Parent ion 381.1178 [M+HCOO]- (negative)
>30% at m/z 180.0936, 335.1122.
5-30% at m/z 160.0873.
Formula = C16H15F3N4O
Fragments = 335.1122 C16H14F3N4O-, 180.0936 C9H11FN3-, 160.0873 C9H10N3-
Groups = urea; benzene ring; pyridine; piperazine; aryl fluoride
Smiles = O=C(Nc1cc(F)cc(F)c1)N1CCN(c2ncccc2F)CC1
Instrument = Orbitrap ID-X
Collision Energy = NCE 30%
